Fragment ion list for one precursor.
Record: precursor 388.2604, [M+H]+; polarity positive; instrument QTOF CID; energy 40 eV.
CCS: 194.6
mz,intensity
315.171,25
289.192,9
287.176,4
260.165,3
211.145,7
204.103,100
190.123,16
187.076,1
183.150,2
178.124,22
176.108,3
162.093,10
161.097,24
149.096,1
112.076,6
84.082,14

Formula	C22H33N3O3
Smiles	COc1cccc2c1CCN(C(=O)C1CCCN(C(=O)NCC(C)C)C1)CC2
